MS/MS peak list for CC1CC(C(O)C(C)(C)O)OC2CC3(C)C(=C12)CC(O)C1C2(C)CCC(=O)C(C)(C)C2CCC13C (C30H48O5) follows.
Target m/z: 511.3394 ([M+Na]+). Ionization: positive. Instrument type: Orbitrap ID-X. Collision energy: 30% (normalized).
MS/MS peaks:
215.144 [13] C15H19O+
353.247 [22] C24H33O2+
395.258 [34] C26H35O3+
397.274 [62] C26H37O3+
433.311 [100] C30H41O2+
451.322 [72] C30H43O3+
511.339 [13] C30H48NaO5+
